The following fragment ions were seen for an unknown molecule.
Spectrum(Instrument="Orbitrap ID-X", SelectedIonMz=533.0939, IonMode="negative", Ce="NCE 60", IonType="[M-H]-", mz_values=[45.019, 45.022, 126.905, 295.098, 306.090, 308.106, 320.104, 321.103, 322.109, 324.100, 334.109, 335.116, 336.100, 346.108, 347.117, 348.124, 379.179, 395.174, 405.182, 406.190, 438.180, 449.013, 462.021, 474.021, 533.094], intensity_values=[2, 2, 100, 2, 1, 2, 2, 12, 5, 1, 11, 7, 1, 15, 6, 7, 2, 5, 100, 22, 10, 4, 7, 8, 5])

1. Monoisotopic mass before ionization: 534.1029
2. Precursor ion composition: C25H22IN6-
3. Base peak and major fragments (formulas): 406.190 C25H22N6-, 405.182 C25H21N6-, 126.905 I-
4. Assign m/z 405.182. C25H21N6-
5. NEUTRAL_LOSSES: I (an iodine radical) to 406.190; HI (hydrogen iodide) to 405.182
6. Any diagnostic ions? 126.905 = iodide
7. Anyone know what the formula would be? C25H23IN6
8. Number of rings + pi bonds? 17
9. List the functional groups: tertiary amine, aniline nitrogen, benzene ring, piperazine, imidazole
10. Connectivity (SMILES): c12cc(N3CCN(C)CC3)ccc1nc(-c1ccc3nc(-c4ccccc4I)[nH]c3c1)[nH]2
11. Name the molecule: ortho-iodoHoechst 33258
